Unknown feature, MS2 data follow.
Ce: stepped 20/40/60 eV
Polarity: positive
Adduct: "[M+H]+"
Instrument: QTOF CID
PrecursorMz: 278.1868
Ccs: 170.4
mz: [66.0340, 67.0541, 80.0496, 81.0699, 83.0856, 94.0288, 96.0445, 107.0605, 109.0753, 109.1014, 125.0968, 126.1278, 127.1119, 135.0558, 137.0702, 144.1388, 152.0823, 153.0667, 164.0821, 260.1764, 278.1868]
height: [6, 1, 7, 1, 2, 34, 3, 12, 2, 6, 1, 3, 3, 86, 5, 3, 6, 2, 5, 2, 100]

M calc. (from [M+H]+): 278.1868 - 1.0073 = 277.1795 Da
A 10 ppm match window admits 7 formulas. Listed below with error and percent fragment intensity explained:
C8H23N9S -0.7 ppm, 17%
C15H23N3O2 +1.8 ppm, 100%
C12H24FN3O3 -2.3 ppm, 13%
C10H24ClN7 +4.9 ppm, 76%
C8H20FN9O +7.4 ppm, 24%
The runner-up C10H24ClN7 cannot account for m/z 260.1764, which C15H23N3O2 explains as C15H22N3O+.
Note: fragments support C15H23N3O2 best. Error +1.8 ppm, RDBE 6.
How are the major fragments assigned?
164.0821 C8H10N3O+, loss of C7H14O
152.0823 C7H10N3O+, loss of C8H14O
137.0702 C7H9N2O+, loss of C8H15NO
135.0558 C7H7N2O+, loss of C8H17NO
109.1014 C8H13+, loss of C7H11N3O2
107.0605 C6H7N2+, loss of C9H17NO2
94.0288 C5H4NO+, loss of C10H20N2O
80.0496 C5H6N+, loss of C10H18N2O2
66.0340 C4H4N+, loss of C11H20N2O2
Parts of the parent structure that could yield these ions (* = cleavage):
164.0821 *CNC(=O)c1cnc(C)nc1C
152.0823 *NC(=O)c1cnc(C)nc1C
137.0702 *C(=O)c1cnc(C)nc1C
135.0558 *C(=O)c1cnc(C)nc1C
Our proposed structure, Cc1ncc(C(=O)NCC2CCOC2C(C)C)c(C)n1, matches the formula C15H23N3O2.
